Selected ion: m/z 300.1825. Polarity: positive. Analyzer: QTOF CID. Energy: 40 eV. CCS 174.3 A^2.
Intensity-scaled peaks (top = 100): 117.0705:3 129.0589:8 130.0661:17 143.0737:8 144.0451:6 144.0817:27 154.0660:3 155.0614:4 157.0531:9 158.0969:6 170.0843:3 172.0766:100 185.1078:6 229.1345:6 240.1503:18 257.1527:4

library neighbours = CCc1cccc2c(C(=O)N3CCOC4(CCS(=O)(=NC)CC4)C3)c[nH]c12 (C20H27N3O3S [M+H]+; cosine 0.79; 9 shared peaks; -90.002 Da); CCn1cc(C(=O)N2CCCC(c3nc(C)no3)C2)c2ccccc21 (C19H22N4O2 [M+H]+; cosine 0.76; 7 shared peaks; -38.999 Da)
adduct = [M+H]+
candidate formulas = C13H22FN5O2 (-1.8 ppm), C16H21N5O (+2.0 ppm), C11H21F4N5 (+6.4 ppm), C13H25N5OS (-9.2 ppm); 17 CHNOPSFCl formulas within 10 ppm
formula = C16H21N5O
fragments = 155.0614 C10H7N2+
smiles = CCc1ccccc1-n1cc(C(=O)N(C)C2CN(C)C2)nn1
name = 1-(2-ethylphenyl)-N-methyl-N-(1-methylazetidin-3-yl)-1H-1,2,3-triazole-4-carboxamide
